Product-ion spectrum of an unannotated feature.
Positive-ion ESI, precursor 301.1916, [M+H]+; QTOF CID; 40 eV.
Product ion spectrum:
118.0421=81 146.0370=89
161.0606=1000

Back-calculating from [M+H]+, 301.1916 - 1.0073 yields a neutral mass of 300.1843 Da.
Mass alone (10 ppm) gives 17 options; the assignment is C18H24N2O2, error +1.8 ppm, RDBE 8.
Observed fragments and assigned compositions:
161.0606 C10H9O2+, loss of C8H16N2
146.0370 C9H6O2+, loss of C9H19N2
118.0421 C8H6O+, loss of C10H19N2O
Spectrum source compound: COc1ccc2oc(CNCC3CCN(C4CC4)C3)cc2c1, C18H24N2O2.
